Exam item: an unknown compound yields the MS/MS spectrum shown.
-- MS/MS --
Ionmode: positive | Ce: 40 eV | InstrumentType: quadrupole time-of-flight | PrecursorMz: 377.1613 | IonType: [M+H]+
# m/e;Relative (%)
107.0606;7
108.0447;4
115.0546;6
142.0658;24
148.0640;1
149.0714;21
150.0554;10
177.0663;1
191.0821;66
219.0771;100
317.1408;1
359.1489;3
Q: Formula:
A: C21H20N4O3
Q: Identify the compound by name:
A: 3,5-diacetamido-N-[(isoquinolin-1-yl)methyl]benzamide
Q: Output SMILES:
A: CC(=O)Nc1cc(NC(C)=O)cc(C(=O)NCc2nccc3ccccc23)c1
